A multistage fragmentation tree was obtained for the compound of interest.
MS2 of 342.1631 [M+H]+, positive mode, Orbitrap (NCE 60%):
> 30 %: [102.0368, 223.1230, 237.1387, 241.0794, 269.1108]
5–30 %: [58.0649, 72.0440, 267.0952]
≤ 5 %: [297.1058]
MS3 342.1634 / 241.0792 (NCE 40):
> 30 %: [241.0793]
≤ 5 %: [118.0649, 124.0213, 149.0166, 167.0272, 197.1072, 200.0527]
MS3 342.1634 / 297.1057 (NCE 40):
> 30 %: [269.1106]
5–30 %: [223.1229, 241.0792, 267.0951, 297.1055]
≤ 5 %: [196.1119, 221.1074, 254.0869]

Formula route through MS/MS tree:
C19H24N3OS+, minus C5H11NO gives C14H13N2S+
C19H24N3OS+, minus C2H7N gives C17H17N2OS+
- Which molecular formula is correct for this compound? C19H23N3OS
- Report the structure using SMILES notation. Cc1cccc(-c2nc3c(c(SCC(=O)N(C)C)n2)CCCC3)c1
